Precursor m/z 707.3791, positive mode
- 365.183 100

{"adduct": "[2M+Na]+", "neutral_mass": "342.1943", "formula": "C20H26N2O3", "rdbe": "9", "instrument": "Bruker timsTOF Pro 2", "collision_energy": "stepped 20/40/60 eV", "ccs": "285.5"}
